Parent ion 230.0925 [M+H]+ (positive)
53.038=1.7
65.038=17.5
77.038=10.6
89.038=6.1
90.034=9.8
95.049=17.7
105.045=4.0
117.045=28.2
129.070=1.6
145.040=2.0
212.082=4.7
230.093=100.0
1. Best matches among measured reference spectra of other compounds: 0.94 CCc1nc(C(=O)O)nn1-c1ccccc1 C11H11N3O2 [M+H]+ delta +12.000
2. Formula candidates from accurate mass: C12H11N3O2 (+0.4 ppm), C9H15ClF3N (+3.1 ppm), C7H14F3N3S (-3.6 ppm), C6H17Cl2N5 (-3.8 ppm), C7H12ClN7 (+4.2 ppm); 6 CHNOPSFCl formulas within 5 ppm
3. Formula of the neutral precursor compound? C12H11N3O2
4. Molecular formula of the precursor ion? C12H12N3O2+
5. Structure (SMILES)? O=C(O)c1nc(C2CC2)n(-c2ccccc2)n1
6. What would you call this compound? 5-cyclopropyl-1-phenyl-1H-1,2,4-triazole-3-carboxylic acid
7. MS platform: Orbitrap ID-X
8. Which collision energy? stepped or merged NCE 15/20/45/60
